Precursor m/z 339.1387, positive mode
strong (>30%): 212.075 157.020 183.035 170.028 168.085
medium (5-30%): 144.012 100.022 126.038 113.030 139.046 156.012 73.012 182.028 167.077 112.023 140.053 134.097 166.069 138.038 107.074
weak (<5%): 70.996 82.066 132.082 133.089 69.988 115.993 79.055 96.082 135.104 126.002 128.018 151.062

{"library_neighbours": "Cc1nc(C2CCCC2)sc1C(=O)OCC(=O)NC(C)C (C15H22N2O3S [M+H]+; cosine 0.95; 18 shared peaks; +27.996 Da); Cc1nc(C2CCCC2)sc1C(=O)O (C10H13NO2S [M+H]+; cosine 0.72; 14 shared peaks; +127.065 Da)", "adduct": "[M+H]+", "neutral_mass": "338.1300", "candidate_formulas": "C16H22N2O4S (+4.1 ppm), C9H22F3N4O4P (-4.9 ppm), C16H23ClN4S (-5.2 ppm), C7H21F3N8S2 (+9.3 ppm); 66 CHNOPSFCl formulas within 10 ppm", "formula": "C16H22N2O4S", "rdbe": "7", "smiles": "COC(=O)N1CCC(OC(=O)c2sc(C3CCCC3)nc2C)C1", "name": "1-(methoxycarbonyl)pyrrolidin-3-yl 2-cyclopentyl-4-methyl-1,3-thiazole-5-carboxylate", "instrument": "Bruker timsTOF Pro 2", "collision_energy": "60 eV"}
